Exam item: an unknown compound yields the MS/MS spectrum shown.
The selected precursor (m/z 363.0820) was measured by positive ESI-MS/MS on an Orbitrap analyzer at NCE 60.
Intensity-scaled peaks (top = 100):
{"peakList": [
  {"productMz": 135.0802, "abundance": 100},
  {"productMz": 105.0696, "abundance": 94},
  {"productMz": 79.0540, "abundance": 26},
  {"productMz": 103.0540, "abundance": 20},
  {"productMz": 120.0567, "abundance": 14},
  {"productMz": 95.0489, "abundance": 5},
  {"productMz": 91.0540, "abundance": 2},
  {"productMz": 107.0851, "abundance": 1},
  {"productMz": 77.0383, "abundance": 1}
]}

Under [M+H]+, neutral M equals 363.0820 - 1.0073 = 362.0747 Da.
How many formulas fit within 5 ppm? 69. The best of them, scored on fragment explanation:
C16H14N2O8 -0.8 ppm, 100%
C25H11FO2 +1.1 ppm, 100%
C17H18N2O3S2 -3.2 ppm, 100%
Coverage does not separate C17H18N2O3S2 from C16H14N2O8; the formula is C17H18N2O3S2 (-3.2 ppm, RDBE 10).
My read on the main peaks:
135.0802 C9H11O+, loss of C8H8N2O2S2
120.0567 C8H8O+, loss of C9H11N2O2S2
105.0696 C8H9+, loss of C9H10N2O3S2
103.0540 C8H7+, loss of C9H12N2O3S2
95.0489 C6H7O+, loss of C11H12N2O2S2
79.0540 C6H7+, loss of C11H12N2O3S2
Which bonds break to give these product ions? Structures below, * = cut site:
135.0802 *CCc1ccc(OC)cc1
120.0567 *Cc1ccc(OC)cc1
105.0696 *CCc1ccc(*)cc1
103.0540 *CCc1ccc(*)cc1
Structure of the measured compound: 4-methanesulfonyl-N-[2-(4-methoxyphenyl)ethyl]-1,3-benzothiazol-2-amine, C17H18N2O3S2, COc1ccc(CCNc2nc3c(S(C)(=O)=O)cccc3s2)cc1.
